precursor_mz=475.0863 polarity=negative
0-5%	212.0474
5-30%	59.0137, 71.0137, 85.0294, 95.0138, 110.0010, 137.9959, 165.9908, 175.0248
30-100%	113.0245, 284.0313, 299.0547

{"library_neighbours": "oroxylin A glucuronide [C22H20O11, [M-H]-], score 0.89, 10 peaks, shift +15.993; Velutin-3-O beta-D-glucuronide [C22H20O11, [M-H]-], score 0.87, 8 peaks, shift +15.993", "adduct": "[M-H]-", "formula": "C22H20O12", "precursor_ion": "C22H19O12-", "fragments": "299.0547 C16H11O6-, 284.0313 C15H8O6-, 175.0248 C6H7O6-, 113.0245 C5H5O3-, 85.0294 C4H5O2-", "diagnostic_ions": "175.0248 = glucuronate minus water, 113.0245 = hexuronic-acid or hexose ring fragment, 59.0137 = acetate or sugar cross-ring ion", "groups": "carboxylic acid, phenol, alcohol, methoxy, glycoside, benzene ring", "smiles": "COc1c(OC2OC(C(=O)O)C(O)C(O)C2O)cc2oc(-c3ccccc3O)cc(=O)c2c1O", "instrument": "Orbitrap ID-X", "collision_energy": "stepped or merged NCE 15/20/30/60"}
